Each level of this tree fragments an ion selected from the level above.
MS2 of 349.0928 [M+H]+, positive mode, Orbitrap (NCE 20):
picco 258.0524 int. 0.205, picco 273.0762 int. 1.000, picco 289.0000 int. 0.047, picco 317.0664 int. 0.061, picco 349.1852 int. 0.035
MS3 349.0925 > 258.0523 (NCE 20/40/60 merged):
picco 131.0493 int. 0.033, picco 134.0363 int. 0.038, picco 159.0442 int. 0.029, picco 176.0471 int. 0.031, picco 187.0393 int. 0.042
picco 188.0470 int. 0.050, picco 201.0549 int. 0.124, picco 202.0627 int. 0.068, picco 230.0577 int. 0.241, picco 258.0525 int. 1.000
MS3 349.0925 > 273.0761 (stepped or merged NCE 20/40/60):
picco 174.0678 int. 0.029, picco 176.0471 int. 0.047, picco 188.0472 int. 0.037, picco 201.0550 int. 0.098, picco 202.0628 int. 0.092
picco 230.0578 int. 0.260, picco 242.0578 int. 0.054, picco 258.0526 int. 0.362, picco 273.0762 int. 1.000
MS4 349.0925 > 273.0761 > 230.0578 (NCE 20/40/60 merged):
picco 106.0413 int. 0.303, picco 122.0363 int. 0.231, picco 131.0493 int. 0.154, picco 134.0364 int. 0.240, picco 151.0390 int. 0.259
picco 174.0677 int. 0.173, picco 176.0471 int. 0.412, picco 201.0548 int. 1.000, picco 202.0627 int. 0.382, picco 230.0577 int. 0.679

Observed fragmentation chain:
C17H17O8+ -(C3H7O3)-> C14H10O5+
C17H17O8+ -(C2H4O3)-> C15H13O5+ -(C2H3O)-> C13H10O4+
formula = C17H16O8
class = Benzenoids > Benzene and substituted derivatives > Diphenylethers
smiles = COC(=O)c1c(O)cc(C)cc1Oc1c(OC)cc(O)cc1C(=O)O
